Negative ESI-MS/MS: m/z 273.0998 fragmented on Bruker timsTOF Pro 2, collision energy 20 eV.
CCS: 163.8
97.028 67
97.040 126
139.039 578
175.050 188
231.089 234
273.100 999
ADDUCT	[M-H]-
FORMULA	C13H14N4O3
SMILES	Cc1cc(NC(=O)NCc2cccc(C(N)=O)c2)no1
NAME	3-({[(5-methyl-1,2-oxazol-3-yl)carbamoyl]amino}methyl)benzamide
